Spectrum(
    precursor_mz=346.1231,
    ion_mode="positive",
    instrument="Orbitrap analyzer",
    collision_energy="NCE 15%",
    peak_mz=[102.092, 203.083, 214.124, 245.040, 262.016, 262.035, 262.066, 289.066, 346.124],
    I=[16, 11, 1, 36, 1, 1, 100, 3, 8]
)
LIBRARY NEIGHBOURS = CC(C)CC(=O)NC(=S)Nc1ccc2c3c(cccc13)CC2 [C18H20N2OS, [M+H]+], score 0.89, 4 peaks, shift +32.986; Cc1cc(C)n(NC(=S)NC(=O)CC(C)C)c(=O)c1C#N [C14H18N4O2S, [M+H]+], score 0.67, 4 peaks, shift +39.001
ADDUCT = [M+H]+
NEUTRAL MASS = 345.1147
FORMULA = C17H19N3O3S
FRAGMENTS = 262.066 C12H12N3O2S+, 245.040 C12H9N2O2S+, 102.092 C5H12NO+
SMILES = CCCCC(=O)NC(=S)Nc1cccc(NC(=O)c2ccco2)c1
NAME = N-(3-{[(pentanoylamino)carbothioyl]amino}phenyl)-2-furamide
